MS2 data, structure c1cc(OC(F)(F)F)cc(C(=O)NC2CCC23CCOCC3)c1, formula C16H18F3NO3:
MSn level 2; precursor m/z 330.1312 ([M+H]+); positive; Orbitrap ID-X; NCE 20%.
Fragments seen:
BIG PEAKS (>30%): 81.070 [C6H9+] 125.096 [C8H13O+] 330.131 [C16H19F3NO3+]
MID-SIZE PEAKS (5-30%): 79.054 [C6H7+] 107.085 [C8H11+] 189.016 [C8H4F3O2+] 206.042 [C8H7F3NO2+]
SMALL PEAKS (<5%): 43.018 [C2H3O+] 55.054 [C4H7+] 95.085 [C7H11+] 97.101 [C7H13+] 196.076
